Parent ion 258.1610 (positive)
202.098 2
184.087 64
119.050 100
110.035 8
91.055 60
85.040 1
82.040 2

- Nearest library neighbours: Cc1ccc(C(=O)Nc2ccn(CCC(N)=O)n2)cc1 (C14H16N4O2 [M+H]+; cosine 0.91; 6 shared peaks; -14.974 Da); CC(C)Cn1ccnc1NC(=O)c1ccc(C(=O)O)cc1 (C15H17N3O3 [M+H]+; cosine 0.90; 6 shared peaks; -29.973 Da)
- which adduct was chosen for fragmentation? [M+H]+
- Which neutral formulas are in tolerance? C15H19N3O (+3.5 ppm), C8H16FN9 (+9.5 ppm), C12H23N3OS (-9.6 ppm); 9 CHNOPSFCl formulas within 10 ppm
- Assigned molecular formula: C15H19N3O
- Parent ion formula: C15H20N3O+
- Assign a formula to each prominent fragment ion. 184.087 C11H10N3+, 119.050 C8H7O+, 110.035 C4H4N3O+, 91.055 C7H7+
- Any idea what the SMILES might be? CCC(C)n1nccc1NC(=O)c1cccc(C)c1
- MS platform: Bruker timsTOF Pro 2
- CE: 40 eV
- Collision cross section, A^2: 165.5
